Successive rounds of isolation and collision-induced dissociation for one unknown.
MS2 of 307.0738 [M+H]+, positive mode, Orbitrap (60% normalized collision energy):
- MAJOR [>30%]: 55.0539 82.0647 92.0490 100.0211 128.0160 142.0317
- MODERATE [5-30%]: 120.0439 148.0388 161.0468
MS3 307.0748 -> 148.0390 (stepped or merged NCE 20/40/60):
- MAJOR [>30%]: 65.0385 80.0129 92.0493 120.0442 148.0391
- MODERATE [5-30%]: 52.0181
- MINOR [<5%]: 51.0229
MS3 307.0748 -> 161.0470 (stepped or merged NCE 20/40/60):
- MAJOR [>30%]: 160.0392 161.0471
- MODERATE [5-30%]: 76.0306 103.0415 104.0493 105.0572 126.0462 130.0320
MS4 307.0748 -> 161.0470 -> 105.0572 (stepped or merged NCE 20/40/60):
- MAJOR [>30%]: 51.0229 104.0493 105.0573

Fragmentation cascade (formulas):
C14H15N2O4S+ -(C6H9NO2S)-> C8H6NO2+
C14H15N2O4S+ -(C5H8NO2S)-> C9H7NO2+ -(C2O2)-> C7H7N+
State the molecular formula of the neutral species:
C14H14N2O4S
Identify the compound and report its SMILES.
Cc1nc(SCC(=O)Nc2ccc3c(c2)OCO3)oc1C
